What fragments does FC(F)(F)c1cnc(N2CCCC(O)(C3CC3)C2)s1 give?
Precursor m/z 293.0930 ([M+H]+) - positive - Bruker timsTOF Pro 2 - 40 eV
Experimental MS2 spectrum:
ABUNDANT, 30-100%: m/z 79.055,181.005
LESS ABUNDANT, 5-30%: m/z 91.055,153.994,195.022,217.018,219.020,221.036,233.036,234.043,247.053,275.083
Ion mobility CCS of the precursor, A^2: 158.7
